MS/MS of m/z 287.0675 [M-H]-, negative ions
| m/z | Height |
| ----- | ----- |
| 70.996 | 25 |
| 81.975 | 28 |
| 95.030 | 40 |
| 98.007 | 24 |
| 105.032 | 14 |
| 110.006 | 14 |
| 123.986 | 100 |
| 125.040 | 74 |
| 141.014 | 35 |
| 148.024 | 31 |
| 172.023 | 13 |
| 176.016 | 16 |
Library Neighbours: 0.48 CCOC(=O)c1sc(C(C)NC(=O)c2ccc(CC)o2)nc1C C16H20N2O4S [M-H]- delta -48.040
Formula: C12H14F2N2O2S
Precursor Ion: C12H13F2N2O2S-
Fragments: 123.986 C5H2NOS-; 98.007 C4H4NS-
Smiles: c1c(NC(=O)CC2CCCC2(F)F)csc1C(N)=O
Instrument: Bruker timsTOF Pro 2
Collision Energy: 60 eV
Ccs: 166.2
